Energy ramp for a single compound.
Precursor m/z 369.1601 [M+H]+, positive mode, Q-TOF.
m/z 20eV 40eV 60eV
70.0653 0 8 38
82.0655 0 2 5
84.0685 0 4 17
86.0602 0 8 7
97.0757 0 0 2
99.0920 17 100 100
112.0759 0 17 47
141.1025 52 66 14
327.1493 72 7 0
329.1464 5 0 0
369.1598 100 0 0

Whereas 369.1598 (C16H25N4O4S+) is the most intense fragment under gentle conditions, 99.0920 (C5H11N2+) prevails under harsh ones.
{"fragments": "327.1493 C14H23N4O3S+, 141.1025 C7H13N2O+, 112.0759 C6H10NO+, 99.0920 C5H11N2+, 84.0685 C4H8N2+, 70.0653 C4H8N+", "formula": "C16H24N4O4S", "smiles": "CC(=O)N1CCN(CC(=O)Nc2cc(S(N)(=O)=O)cc(C)c2C)CC1"}
